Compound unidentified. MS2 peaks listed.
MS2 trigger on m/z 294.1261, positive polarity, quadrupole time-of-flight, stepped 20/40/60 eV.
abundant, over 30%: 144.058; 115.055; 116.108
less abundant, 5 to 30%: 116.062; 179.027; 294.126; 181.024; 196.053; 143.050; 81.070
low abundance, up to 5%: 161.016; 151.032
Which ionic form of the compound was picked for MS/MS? [M+H]+. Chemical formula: C16H20ClNO2. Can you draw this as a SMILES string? O=C(NCCC1CCCO1)C1CC1c1ccc(Cl)cc1.
